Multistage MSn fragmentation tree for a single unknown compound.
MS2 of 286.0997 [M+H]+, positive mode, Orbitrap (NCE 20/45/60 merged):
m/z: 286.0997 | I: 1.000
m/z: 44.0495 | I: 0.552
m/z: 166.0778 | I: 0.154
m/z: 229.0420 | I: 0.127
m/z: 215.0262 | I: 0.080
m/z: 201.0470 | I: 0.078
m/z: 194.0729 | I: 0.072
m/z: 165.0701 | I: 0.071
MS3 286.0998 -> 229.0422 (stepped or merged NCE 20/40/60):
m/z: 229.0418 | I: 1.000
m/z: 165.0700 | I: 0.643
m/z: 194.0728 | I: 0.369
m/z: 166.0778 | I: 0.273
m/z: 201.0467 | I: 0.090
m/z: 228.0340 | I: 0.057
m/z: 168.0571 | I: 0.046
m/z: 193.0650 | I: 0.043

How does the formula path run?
C17H17ClNO+ -(C3H7N)-> C14H10ClO+
From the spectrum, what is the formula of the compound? C17H16ClNO. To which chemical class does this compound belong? Benzoxepines / Dibenzoxepines. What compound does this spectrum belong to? Asenapine. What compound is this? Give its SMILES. CN1CC2c3ccccc3Oc3ccc(Cl)cc3C2C1.
